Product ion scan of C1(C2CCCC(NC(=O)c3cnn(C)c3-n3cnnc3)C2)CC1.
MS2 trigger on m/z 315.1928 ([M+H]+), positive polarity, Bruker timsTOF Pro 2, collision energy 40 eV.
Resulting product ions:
79.055 64 C6H7+
81.070 242 C6H9+
123.117 21 C9H15+
124.051 33 C5H6N3O+
133.051 22 C6H5N4+
134.036 38 C6H4N3O+
149.047 999
166.073 155
176.058 280 C7H6N5O+
193.084 95 C7H9N6O+
Collision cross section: 187.8
